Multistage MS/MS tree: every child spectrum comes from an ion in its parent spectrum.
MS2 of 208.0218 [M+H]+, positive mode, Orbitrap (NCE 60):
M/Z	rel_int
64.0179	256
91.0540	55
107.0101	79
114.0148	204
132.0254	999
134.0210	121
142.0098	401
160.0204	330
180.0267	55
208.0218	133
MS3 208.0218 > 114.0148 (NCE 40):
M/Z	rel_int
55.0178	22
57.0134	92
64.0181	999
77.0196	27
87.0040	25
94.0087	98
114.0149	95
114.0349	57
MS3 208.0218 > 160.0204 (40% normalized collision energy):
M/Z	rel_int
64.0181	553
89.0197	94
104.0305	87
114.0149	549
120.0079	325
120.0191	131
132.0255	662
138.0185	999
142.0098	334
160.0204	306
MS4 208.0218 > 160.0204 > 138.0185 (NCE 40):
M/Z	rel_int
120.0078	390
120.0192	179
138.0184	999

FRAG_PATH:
C7H5F3NO3+ -(C2H3FO3)-> C5H2F2N+
C7H5F3NO3+ -(CHFO)-> C6H4F2NO2+
Give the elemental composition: C7H4F3NO3
Q: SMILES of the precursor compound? O=C(O)c1ccc(C(F)(F)F)[nH]c1=O
